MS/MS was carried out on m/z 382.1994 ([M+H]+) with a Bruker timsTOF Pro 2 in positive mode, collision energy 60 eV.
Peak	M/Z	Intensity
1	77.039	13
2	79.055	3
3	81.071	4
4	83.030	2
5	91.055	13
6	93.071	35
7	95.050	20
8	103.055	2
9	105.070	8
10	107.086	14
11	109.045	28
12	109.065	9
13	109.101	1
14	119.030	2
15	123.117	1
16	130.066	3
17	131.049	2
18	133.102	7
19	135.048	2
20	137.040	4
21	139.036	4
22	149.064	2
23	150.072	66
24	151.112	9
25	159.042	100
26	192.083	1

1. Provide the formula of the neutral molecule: C21H26F3NO2
2. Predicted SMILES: CN(Cc1ccccc1C(F)(F)F)C(=O)CC12CC3CC(CC(O)(C3)C1)C2
